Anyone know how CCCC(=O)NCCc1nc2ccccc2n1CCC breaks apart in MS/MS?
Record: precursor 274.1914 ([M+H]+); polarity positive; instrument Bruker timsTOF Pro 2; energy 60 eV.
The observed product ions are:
m/z	92.050	119.061	131.061	132.068	133.077	145.077	157.077	187.124
RelativeIntensity	36	8	5	6	21	100	3	2
label	-	C7H7N2+	C8H7N2+	C8H8N2+	C8H9N2+	C9H9N2+	C10H9N2+	C12H15N2+
Ion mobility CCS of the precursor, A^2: 167.4
